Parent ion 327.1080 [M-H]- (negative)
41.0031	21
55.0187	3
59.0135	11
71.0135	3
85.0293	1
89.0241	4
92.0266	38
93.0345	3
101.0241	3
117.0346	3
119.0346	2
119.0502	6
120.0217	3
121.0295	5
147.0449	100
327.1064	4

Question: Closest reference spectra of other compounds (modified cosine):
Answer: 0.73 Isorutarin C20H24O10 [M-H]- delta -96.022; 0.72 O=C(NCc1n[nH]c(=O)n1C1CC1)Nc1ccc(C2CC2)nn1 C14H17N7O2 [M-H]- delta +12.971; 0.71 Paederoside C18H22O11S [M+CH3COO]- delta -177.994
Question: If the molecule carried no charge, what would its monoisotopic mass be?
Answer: 328.1158
Question: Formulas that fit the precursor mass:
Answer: C16H19ClF2N2O (-0.4 ppm), C15H20O8 (-1.6 ppm), C11H16F4N4O3 (-1.8 ppm); 28 CHNOPSFCl formulas within 5 ppm
Question: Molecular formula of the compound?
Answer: C15H20O8
Question: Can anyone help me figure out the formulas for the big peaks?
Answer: 147.0449 C9H7O2-, 119.0502 C8H7O-, 92.0266 C6H4O-, 59.0135 C2H3O2-, 41.0031 C2HO-
Question: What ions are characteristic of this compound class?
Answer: 59.0135 = acetate or sugar cross-ring ion
Question: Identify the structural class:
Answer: Fatty Acyls / Fatty acyl glycosides
Question: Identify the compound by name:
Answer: 1-(4-hydroxyphenyl)-3-[(2R,3R,4S,5S,6R)-3,4,5-trihydroxy-6-(hydroxymethyl)oxan-2-yl]oxypropan-1-one
Question: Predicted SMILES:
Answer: O=C(CCOC1OC(CO)C(O)C(O)C1O)c1ccc(O)cc1
Question: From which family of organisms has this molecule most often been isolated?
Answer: Pinaceae
Question: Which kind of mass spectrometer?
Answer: Orbitrap ID-X, MSn scans merged into one pseudo-MS2
Question: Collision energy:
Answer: stepped or merged NCE 15/20/40/60
